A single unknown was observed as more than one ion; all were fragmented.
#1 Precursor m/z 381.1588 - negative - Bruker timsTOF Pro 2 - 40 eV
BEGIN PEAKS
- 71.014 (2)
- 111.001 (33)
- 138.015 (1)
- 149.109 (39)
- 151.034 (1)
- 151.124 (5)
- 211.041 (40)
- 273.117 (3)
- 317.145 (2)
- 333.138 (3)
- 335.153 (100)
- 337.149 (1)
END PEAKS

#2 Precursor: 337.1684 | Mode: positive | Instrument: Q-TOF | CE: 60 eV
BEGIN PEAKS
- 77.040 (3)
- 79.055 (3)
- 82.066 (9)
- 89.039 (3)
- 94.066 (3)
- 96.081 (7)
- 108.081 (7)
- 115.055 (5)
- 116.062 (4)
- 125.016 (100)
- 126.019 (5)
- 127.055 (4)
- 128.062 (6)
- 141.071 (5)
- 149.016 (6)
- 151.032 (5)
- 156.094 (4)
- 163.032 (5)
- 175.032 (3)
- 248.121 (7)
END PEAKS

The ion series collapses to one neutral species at 336.1606 from 381.1588 as [M+HCOO]-; 336.1611 from 337.1684 as [M+H]+.
FORMULA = C18H25ClN2O2
FRAGMENTS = from the [M+HCOO]- precursor, 335.153 C18H24ClN2O2-; 273.117 C16H18ClN2-; 151.124 C9H15N2-; 149.109 C9H13N2-; 111.001 C6H4Cl-
NAME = N-[(4-chlorophenyl)({8-methyl-8-azabicyclo[3.2.1]octan-3-yl})methyl]-2-hydroxypropanamide
SMILES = C(NC(=O)C(C)O)(c1ccc(Cl)cc1)C1CC2CCC(C1)N2C
